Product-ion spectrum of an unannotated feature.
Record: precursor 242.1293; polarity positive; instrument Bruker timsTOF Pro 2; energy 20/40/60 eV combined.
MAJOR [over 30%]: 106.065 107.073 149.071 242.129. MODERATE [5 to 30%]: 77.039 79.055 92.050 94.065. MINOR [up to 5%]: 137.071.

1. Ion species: [M+H]+
2. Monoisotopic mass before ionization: 241.1215
3. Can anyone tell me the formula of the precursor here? C14H16N3O+
4. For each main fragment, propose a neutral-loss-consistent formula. 149.071 C8H9N2O+; 107.073 C7H9N+; 106.065 C7H8N+; 94.065 C6H8N+; 77.039 C6H5+
5. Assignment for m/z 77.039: C6H5+
6. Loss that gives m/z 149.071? C6H7N
7. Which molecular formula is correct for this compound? C14H15N3O
8. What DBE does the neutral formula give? 9
9. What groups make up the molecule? amide; pyridine
10. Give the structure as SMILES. Cc1ccc(CNC(=O)c2cccc(C)n2)cn1
11. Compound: 6-methyl-N-[(6-methylpyridin-3-yl)methyl]pyridine-2-carboxamide
